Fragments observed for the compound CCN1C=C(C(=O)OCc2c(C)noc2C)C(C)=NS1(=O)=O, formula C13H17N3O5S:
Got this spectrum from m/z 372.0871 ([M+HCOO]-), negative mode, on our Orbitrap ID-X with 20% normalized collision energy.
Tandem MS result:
44.9976:40[CHO2-] 125.0710:4[C6H9N2O-] 153.0657:13[C7H9N2O2-] 173.0376:15[C6H9N2O2S-] 201.0324:9[C7H9N2O3S-] 203.0480:4[C7H11N2O3S-] 217.0272:27[C7H9N2O4S-] 282.0903:2[C12H16N3O3S-] 326.0795:100[C13H16N3O5S-] 328.0951:6[C13H18N3O5S-]
